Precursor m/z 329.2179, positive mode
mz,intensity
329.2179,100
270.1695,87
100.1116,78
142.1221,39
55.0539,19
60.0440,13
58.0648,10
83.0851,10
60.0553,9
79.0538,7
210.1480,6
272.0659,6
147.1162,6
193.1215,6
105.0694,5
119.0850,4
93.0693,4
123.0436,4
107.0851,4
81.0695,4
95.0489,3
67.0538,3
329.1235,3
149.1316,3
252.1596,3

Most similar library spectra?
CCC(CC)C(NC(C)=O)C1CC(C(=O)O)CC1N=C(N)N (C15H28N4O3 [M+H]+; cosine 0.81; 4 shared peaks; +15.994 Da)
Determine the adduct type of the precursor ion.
[M+H]+
Monoisotopic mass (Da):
328.2111
Candidate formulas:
C13H30F2N4OS (-0.7 ppm), C15H28N4O4 (-1.3 ppm), C16H29FN4S (+2.8 ppm), C12H29FN4O5 (-4.8 ppm); 8 CHNOPSFCl formulas within 5 ppm
Molecular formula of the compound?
C15H28N4O4
Which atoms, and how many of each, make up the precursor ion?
C15H29N4O4+
Major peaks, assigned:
270.1695 C14H24NO4+; 142.1221 C8H16NO+; 100.1116 C6H14N+
Can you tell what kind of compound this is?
Amino acids, peptides, and analogues
Which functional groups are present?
carboxylic acid; amide; alcohol; guanidine
What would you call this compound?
Peramivir
Elucidated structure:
C1(O)C(C(=O)O)CC(N=C(N)N)C1C(NC(C)=O)C(CC)CC
Instrument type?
Orbitrap ID-X
Energy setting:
merged NCE 20/30/60
